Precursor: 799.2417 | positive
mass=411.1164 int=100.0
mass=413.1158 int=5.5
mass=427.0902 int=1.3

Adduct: [2M+Na]+. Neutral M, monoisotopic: 388.1257. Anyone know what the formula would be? C20H21FN2O3S. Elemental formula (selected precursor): C40H42F2N4NaO6S2+. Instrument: Bruker timsTOF Pro 2. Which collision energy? 40 eV. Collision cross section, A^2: 266.5.
